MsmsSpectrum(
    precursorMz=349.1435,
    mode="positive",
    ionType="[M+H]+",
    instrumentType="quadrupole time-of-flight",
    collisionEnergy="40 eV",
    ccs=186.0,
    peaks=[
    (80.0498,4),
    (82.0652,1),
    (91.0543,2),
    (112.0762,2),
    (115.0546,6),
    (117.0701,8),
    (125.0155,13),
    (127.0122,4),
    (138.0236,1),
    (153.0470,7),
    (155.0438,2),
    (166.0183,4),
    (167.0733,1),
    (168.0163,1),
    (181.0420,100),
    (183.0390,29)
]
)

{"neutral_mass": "348.1353", "precursor_ion": "C17H22ClN4O2+", "fragments": "181.0420 C10H10ClO+; 125.0155 C7H6Cl+; 117.0701 C9H9+", "diagnostic_ions": "125.0155 = chlorobenzyl; 91.0543 = benzyl/tropylium", "formula": "C17H21ClN4O2", "rdbe": "9", "groups": "amide, methoxy, benzene ring, pyrrolidine, aryl chloride", "smiles": "COC1CN(C(=O)c2ccc(C(C)C)c(Cl)c2)CC1c1c[nH]nn1"}
